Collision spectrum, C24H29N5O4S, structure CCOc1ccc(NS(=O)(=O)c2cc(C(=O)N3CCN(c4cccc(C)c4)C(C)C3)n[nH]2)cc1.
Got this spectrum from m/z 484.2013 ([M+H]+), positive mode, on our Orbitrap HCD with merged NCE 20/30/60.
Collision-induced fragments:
<5%: m/z 134.0963 427.1432 377.1280 80.0491
5-30%: m/z 108.0442 484.2008 191.1539
>30%: m/z 137.0831 109.0520
